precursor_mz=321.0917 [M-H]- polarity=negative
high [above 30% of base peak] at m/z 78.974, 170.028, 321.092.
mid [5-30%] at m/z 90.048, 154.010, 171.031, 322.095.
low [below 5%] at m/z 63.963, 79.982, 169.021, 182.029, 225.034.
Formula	C15H18N2O4S
Smiles	Cc1cc(C(=O)NCCc2ccc(S(N)(=O)=O)cc2)c(C)o1
Instrument	Bruker timsTOF Pro 2
Collision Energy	20/40/60 eV combined
Ccs	177.6
